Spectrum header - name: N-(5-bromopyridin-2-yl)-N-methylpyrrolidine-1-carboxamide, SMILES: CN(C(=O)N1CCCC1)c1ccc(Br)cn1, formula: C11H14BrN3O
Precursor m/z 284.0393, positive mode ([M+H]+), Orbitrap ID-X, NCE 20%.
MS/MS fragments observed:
pk 55.0542 4 <C4H7+>
pk 98.0599 95 <C5H8NO+>
pk 111.0916 46 <C6H11N2+>
pk 173.9549 4
pk 212.9658 61 <C7H6BrN2O+>
pk 284.0392 100 <C11H15BrN3O+>
